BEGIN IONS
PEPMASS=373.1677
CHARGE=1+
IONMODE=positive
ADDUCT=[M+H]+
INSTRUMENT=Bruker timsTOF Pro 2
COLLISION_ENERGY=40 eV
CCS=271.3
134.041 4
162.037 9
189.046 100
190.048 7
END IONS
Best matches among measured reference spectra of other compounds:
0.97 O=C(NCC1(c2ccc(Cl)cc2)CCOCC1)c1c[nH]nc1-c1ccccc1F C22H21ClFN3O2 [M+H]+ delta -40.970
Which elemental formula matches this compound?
C19H21FN4O3
Determine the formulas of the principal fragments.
189.046 C10H6FN2O+
Predicted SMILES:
CC(C)(C)OCc1cc(CNC(=O)c2c[nH]nc2-c2ccc(F)cc2)no1
